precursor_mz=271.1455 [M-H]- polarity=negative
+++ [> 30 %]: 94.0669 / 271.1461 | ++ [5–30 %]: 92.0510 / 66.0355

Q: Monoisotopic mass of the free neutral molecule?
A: 272.1525
Q: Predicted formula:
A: C16H20N2O2
Q: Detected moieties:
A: amide, nitrile, benzene ring
Q: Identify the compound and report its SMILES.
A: C1CCC(C#N)(C(=O)Nc2ccc(C)c(OCC)c2)C1
Q: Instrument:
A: Bruker timsTOF Pro 2
Q: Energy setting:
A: 20/40/60 eV combined
Q: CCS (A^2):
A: 173.9
